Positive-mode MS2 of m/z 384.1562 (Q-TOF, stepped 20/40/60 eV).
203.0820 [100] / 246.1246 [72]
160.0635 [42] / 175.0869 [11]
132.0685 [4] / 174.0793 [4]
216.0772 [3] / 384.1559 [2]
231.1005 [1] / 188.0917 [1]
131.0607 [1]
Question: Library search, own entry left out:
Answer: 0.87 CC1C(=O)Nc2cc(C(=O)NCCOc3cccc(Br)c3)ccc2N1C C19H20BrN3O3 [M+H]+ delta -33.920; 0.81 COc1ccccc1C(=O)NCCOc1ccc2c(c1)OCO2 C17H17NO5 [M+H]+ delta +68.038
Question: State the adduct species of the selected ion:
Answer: [M+H]+
Question: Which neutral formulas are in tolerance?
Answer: C20H21N3O5 (+2.1 ppm), C15H27FNO7P (-5.2 ppm), C11H26ClF3N5O2P (+6.4 ppm), C14H27Cl2F4N3 (-7.5 ppm); 98 CHNOPSFCl formulas within 10 ppm
Question: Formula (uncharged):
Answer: C20H21N3O5
Question: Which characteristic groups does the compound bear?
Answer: amide; lactam; aniline nitrogen; benzene ring
Question: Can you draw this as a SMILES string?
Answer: c1cc(C(=O)NCCOc2ccc3c(c2)OCO3)cc2c1N(C)C(C)C(=O)N2
Question: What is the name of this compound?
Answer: N-[2-(1,3-dioxaindan-5-yloxy)ethyl]-1,2-dimethyl-3-oxo-1,2,3,4-tetrahydroquinoxaline-6-carboxamide
